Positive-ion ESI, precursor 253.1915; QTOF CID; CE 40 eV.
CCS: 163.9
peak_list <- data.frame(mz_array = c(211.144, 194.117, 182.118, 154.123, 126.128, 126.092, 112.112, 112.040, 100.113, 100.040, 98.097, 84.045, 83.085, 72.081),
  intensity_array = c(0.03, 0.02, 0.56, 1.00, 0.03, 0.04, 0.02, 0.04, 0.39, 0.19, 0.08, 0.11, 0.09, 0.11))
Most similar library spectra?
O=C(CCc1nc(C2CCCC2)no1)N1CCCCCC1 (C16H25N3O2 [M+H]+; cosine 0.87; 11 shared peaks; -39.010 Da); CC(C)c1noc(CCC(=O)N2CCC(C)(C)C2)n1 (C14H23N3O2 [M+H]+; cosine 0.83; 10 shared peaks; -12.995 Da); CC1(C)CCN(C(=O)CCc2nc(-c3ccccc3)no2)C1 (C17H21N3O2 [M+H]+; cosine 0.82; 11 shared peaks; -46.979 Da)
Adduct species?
[M+H]+
Write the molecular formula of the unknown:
C14H24N2O2
What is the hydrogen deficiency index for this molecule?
4
What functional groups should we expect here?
amide; lactam; pyrrolidine
Propose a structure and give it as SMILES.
O=C1CC(C(=O)N2CCC(C)(C)C2)CN1C(C)C
